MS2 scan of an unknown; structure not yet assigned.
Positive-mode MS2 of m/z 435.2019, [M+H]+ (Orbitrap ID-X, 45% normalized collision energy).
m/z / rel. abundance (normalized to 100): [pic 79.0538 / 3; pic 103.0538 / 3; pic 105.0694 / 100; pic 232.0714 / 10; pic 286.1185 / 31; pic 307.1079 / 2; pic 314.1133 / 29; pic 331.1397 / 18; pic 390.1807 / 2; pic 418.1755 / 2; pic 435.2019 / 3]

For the [M+H]+ case the neutral comes to 435.2019 - 1.0073 = 434.1946 Da.
80 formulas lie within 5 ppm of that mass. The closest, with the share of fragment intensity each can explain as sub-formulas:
C14H24F2N10O4 -0.9 ppm, 95%
C22H28F2N4OS -1.3 ppm, 99%
C24H26N4O4 -1.8 ppm, 100%
C15H28FN8O4P -2.1 ppm, 99%
Fragment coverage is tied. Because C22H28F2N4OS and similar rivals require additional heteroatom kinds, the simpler C24H26N4O4 is chosen (-1.8 ppm; RDBE 14).
Observed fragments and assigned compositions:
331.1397 C16H19N4O4+, loss of C8H8
314.1133 C16H16N3O4+, loss of C8H11N
286.1185 C15H16N3O3+, loss of C9H11NO
232.0714 C11H10N3O3+, loss of C13H17NO
105.0694 C8H9+, loss of C16H18N4O4
This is METHYL 2-(4-CARBAMOYLPIPERIDIN-1-YL)-4-OXO-3-(2-PHENYLETHYL)-3,4-DIHYDROQUINAZOLINE-7-CARBOXYLATE (C24H26N4O4): COC(=O)c1ccc2c(=O)n(CCc3ccccc3)c(N3CCC(C(N)=O)CC3)nc2c1
